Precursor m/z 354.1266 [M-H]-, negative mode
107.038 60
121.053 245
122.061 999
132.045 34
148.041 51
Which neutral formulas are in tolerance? C12H18FN9OS (-0.1 ppm), C19H18FN3O3 (+1.8 ppm), C8H21ClF3N7O3 (-2.2 ppm), C14H16F3N7O (-8.4 ppm); 74 CHNOPSFCl formulas within 10 ppm
Which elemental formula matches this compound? C19H18FN3O3
Elucidated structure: Cc1ccc(NC(=O)CCCc2nc(-c3ccc(F)cc3)no2)c(O)c1
Which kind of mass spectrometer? Bruker timsTOF Pro 2
CE: 60 eV
Collision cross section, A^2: 190.8
